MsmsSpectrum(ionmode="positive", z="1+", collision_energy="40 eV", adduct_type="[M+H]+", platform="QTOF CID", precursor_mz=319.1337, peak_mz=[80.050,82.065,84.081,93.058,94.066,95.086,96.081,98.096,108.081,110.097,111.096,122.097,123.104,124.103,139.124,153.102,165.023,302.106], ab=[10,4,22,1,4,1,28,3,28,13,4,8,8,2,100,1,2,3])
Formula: C16H19ClN4O
Smiles: Clc1cccc(-c2noc(CN3CCCC34CCNC4)n2)c1
